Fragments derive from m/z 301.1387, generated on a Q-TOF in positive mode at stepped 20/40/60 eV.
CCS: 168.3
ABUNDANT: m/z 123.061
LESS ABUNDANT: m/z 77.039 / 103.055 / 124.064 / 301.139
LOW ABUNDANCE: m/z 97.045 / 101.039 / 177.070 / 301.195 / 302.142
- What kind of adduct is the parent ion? [M+H]+
- What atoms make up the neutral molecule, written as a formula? C14H21FN2O2S
- Structure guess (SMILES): CCNS(=O)(=O)C1CCN(Cc2ccc(F)cc2C)C1
